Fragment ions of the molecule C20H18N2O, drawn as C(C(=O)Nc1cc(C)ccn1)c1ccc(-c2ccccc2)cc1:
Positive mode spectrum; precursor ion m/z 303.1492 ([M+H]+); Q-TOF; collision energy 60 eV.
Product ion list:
92.0497 (100) "C6H6N+"; 109.0762 (73) "C6H9N2+"; 167.0859 (70) "C13H11+"; 165.0701 (57) "C13H9+"; 152.0624 (48) "C12H8+"; 65.0390 (10); 128.0620 (7); 141.0703 (7); 151.0541 (4) "C12H7+"; 115.0544 (4)
